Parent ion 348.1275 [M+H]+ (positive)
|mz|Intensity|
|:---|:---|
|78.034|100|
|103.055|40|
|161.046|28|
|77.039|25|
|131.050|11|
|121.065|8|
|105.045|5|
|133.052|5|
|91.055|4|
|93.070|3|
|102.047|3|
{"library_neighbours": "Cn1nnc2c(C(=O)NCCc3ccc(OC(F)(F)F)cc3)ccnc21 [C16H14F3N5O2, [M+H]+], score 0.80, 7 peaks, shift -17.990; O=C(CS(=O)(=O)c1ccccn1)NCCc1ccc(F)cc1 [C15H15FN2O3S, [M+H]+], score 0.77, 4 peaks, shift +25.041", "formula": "C16H15F2N5O2", "diagnostic_ions": "91.055 = benzyl/tropylium; 77.039 = phenyl", "smiles": "c1(OC(F)F)ccccc1CCNC(=O)c1ccnc2c1nnn2C", "instrument": "Bruker timsTOF Pro 2", "collision_energy": "60 eV", "ccs": "172.9"}
